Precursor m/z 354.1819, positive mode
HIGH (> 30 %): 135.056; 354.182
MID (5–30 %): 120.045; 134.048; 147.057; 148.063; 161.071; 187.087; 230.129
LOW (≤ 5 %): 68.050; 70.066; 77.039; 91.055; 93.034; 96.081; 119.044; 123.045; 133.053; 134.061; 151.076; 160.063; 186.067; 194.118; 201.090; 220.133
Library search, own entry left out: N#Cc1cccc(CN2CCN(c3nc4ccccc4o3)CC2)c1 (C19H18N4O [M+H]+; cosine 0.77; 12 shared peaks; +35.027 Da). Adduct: [M+H]+. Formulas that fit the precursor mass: C20H23N3O3 (+1.9 ppm), C12H24F5N3O3 (+2.4 ppm), C14H28ClN3O5 (+8.1 ppm); 46 CHNOPSFCl formulas within 10 ppm. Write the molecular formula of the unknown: C20H23N3O3. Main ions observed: 230.129 C13H16N3O+; 187.087 C11H11N2O+; 161.071 C9H9N2O+; 148.063 C8H8N2O+; 147.057 C8H7N2O+; 135.056 C7H7N2O+; 134.048 C7H6N2O+; 120.045 C7H6NO+. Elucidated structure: COc1ccc(OCCN2CCN(c3nc4ccccc4o3)CC2)cc1. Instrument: Bruker timsTOF Pro 2. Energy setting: 20/40/60 eV combined. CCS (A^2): 190.3.
